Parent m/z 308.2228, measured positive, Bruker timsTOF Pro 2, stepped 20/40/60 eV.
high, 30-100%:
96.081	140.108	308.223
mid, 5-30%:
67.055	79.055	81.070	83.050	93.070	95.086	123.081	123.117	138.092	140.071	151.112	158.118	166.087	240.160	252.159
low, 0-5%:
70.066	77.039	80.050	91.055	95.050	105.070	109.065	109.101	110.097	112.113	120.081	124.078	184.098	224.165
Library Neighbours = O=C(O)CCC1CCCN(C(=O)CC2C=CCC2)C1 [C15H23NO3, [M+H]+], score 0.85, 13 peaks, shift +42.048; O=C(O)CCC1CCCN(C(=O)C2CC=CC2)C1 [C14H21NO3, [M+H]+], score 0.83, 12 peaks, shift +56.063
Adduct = [M+H]+
Candidate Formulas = C18H29NO3 (+2.5 ppm), C13H30ClN5O (+5.3 ppm), C16H26FN5 (-5.5 ppm), C15H33NO3S (-8.4 ppm), C13H27F2N5O (-9.3 ppm); 10 CHNOPSFCl formulas within 10 ppm
Formula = C18H29NO3
Fragments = 140.108 C8H14NO+; 96.081 C6H10N+; 95.086 C7H11+
Groups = carboxylic acid, amide, piperidine
Smiles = CC(C)=CC1C(C(=O)N2CCCC(CCC(=O)O)C2)C1(C)C
